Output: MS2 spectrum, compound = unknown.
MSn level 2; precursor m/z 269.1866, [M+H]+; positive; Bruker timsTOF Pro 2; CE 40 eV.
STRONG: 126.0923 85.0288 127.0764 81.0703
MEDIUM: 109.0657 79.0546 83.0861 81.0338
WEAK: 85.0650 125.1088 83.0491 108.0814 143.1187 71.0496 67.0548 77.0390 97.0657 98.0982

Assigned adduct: [M+H]+. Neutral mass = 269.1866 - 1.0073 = 268.1793 Da.
Entry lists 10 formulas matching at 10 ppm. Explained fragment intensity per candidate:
C7H24N8OS -0.2 ppm, 23%
C14H24N2O3 +2.4 ppm, 100%
C8H25N6O2P +6.2 ppm, 6%
C12H21FN6 -6.9 ppm, 31%
C7H21FN8O2 +8.1 ppm, 6%
Peak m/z 126.0923 is consistent with C7H12NO+, a subformula of C14H24N2O3 but not of C12H21FN6.
C14H24N2O3 was retained as the molecular formula: +2.4 ppm, RDBE 4, best fragment agreement.
Taking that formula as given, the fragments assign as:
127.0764 C7H11O2+, loss of C7H14N2O
126.0923 C7H12NO+, loss of C7H13NO2
109.0657 C7H9O+, loss of C7H16N2O2
85.0288 C4H5O2+, loss of C10H20N2O
81.0703 C6H9+, loss of C8H16N2O3
Here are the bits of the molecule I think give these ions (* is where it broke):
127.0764 *C(=O)CCC1CCCO1
126.0923 *C1CCCC(C(N)=O)C1
109.0657 *C(=O)C1CCCC(*)C1
81.0703 *C1CCCC(*)C1
Verdict: 3-[3-(oxolan-2-yl)propanamido]cyclohexane-1-carboxamide, formula C14H24N2O3, SMILES NC(=O)C1CCCC(NC(=O)CCC2CCCO2)C1.
